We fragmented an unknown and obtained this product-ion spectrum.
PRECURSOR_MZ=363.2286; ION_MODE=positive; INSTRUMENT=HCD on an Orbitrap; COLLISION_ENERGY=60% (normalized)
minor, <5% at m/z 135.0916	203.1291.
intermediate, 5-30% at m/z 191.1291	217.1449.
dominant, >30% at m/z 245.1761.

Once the [M+H]+ adduct is accounted for, M = 363.2286 - 1.0073 = 362.2213 Da.
Within 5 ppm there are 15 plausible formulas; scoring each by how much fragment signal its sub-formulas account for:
C21H26N6 -1.6 ppm, 100%
C20H30N2O4 +2.1 ppm, 2%
C18H27FN6O -4.7 ppm, 100%
Rather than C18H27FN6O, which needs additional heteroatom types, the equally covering C21H26N6 is selected (-1.6 ppm, RDBE 12).
What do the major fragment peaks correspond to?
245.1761 C14H21N4+, loss of C7H6N2
217.1449 C12H17N4+, loss of C9H10N2
191.1291 C10H15N4+, loss of C11H12N2
Likely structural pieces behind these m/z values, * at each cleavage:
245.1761 *CC1CCCN1c1cc(N2CCCCC2)ncn1
217.1449 *CCCN(*)c1cc(N2CCCCC2)ncn1
191.1291 *CN(*)c1cc(N2CCCCC2)ncn1
The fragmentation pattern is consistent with c1ccc2c(c1)ncn2CC1CCCN1c1cc(N2CCCCC2)ncn1, formula C21H26N6.
